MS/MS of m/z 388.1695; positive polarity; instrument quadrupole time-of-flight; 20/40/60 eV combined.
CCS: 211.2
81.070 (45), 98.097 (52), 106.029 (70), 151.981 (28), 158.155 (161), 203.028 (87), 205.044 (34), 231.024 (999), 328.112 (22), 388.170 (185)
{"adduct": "[M+H]+", "formula": "C20H25N3O3S", "groups": "amide, pyridine, thiophene", "smiles": "CC(C)OC1CCC(NC(=O)c2sccc2NC(=O)c2ccncc2)CC1", "name": "N-(2-{[4-(propan-2-yloxy)cyclohexyl]carbamoyl}thiophen-3-yl)pyridine-4-carboxamide"}
